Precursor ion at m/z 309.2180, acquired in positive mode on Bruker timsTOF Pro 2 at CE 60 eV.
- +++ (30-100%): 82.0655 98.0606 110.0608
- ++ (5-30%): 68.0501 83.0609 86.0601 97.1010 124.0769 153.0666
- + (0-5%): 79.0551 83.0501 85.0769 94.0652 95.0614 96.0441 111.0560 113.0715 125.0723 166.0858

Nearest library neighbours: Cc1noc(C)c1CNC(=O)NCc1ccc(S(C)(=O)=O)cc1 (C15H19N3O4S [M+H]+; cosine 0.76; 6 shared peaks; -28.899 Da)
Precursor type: [M+H]+
Formulas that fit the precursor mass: C17H28N2O3 (+2.4 ppm), C15H33O4P (-3.0 ppm), C16H33ClO3 (-3.6 ppm), C12H29ClN6O (+5.1 ppm), C17H28F4 (-6.5 ppm); 14 CHNOPSFCl formulas within 10 ppm
Which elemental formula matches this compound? C17H28N2O3
Which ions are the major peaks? 110.0608 C6H8NO+, 98.0606 C5H8NO+, 82.0655 C5H8N+
Substructure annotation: amide
Structure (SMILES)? CCC(OC1CCCC(C)C1)C(=O)NCc1c(C)noc1C
Compound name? N-[(3,5-dimethyl-1,2-oxazol-4-yl)methyl]-2-[(3-methylcyclohexyl)oxy]butanamide
